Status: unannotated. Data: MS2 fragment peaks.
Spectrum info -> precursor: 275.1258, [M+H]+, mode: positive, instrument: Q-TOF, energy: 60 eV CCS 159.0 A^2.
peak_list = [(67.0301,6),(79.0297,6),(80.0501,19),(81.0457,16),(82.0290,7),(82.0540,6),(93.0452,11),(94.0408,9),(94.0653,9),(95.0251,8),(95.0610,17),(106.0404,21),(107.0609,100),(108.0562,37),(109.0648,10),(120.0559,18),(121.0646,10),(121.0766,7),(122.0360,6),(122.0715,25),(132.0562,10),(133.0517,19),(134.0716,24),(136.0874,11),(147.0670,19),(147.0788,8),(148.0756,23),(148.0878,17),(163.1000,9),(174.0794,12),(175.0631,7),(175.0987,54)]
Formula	C12H14N6O2
Smiles	Cc1cc(C)n(-c2nc3c(c(=O)[nH]c(=O)n3C)n2C)n1
Name	8-(3,5-dimethyl-1H-pyrazol-1-yl)-3,7-dimethyl-2,3,6,7-tetrahydro-1H-purine-2,6-dione
